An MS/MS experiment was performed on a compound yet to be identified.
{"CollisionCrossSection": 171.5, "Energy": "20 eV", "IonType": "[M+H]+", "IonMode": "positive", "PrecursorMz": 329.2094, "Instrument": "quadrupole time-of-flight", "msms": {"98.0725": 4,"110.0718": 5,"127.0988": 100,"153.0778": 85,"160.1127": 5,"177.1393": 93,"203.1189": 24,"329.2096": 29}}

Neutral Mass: 328.2012
Fragments: 203.1189 C12H15N2O+; 177.1393 C11H17N2+; 160.1127 C11H14N+; 153.0778 C6H9N4O+; 127.0988 C5H11N4+; 110.0718 C5H8N3+; 98.0725 C4H8N3+
Formula: C17H24N6O
Smiles: CCn1cnnc1CNC(=O)NCC1CCN(c2ccccc2)C1
